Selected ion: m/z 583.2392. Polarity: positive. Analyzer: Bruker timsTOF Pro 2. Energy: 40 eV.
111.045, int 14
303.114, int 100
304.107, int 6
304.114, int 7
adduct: [2M+Na]+
formula: C14H20N2O2S
precursor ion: C28H40N4NaO4S2+
smiles: N(C(=O)c1csc(=O)[nH]1)C1CCCCC12CCCC2
